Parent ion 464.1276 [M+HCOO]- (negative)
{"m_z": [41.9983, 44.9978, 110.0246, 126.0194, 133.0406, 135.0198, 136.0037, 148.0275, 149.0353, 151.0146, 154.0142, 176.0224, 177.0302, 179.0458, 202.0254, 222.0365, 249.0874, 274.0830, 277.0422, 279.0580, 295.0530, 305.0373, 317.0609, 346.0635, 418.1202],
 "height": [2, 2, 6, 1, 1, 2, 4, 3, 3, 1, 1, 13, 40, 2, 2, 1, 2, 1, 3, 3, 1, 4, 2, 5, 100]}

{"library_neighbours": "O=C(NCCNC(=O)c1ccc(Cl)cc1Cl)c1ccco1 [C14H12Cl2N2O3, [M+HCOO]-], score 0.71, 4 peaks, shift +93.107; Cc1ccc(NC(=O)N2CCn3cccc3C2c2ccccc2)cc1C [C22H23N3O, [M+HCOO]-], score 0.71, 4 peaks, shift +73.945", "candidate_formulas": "C11H21F3N7O5P (0.0 ppm), C20H19F2N3O5 (+0.3 ppm), C14H28F2N3O3PS2 (+3.9 ppm), C17H27Cl2N5OS (-4.6 ppm), C12H23F6N3O4S (-4.7 ppm); 96 CHNOPSFCl formulas within 5 ppm", "formula": "C20H19F2N3O5", "fragments": "418.1202 C20H18F2N3O5-, 177.0302 C8H5N2O3-, 110.0246 C5H4NO2-", "rdbe": "12", "class": "Pyridines and derivatives / Pyridinecarboxylic acids and derivatives", "name": "Dolutegravir", "smiles": "c1c(C(=O)NCc2ccc(F)cc2F)c(=O)c(O)c2n1CC1OCCC(C)N1C2=O", "instrument": "Orbitrap ID-X", "collision_energy": "NCE 15/20/60 merged"}
